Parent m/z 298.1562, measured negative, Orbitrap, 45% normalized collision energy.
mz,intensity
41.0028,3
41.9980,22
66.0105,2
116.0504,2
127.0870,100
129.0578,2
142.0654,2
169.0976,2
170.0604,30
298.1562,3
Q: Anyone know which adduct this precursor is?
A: [M-H]-
Q: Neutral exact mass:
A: 299.1634
Q: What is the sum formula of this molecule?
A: C17H21N3O2
Q: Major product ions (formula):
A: 170.0604 C11H8NO-; 127.0870 C6H11N2O-; 41.9980 CNO-
Q: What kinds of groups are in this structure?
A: amide, benzene ring, indole, piperidine
Q: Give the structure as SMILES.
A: NC(=O)C1CCCCN1C(=O)CCc1ccc2[nH]ccc2c1
